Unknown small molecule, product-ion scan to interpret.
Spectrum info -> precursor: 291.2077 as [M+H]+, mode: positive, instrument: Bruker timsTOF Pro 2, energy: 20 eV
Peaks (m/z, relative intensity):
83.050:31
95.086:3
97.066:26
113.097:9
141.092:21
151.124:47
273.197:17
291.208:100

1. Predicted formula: C17H26N2O2
2. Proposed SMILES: C(CC)Nc1ccccc1NC(=O)C(C)C1CCOCC1
